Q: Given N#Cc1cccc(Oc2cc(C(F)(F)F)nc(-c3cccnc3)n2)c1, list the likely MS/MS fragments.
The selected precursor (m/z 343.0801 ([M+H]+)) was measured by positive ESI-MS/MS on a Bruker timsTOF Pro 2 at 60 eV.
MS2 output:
big peaks (30-100%): 105.045. mid-size peaks (5-30%): 78.034 [C5H4N+] / 79.042 / 102.034 [C7H4N+] / 129.045 / 178.036 / 198.041 / 206.072 / 213.052 / 231.069 / 245.084. small peaks (0-5%): 130.043 / 152.031 / 194.053 / 224.045 [C10H5F3N3+] / 242.055 [C10H7F3N3O+] / 248.063 [C12H8F2N3O+] / 281.065.
CCS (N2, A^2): 179.5
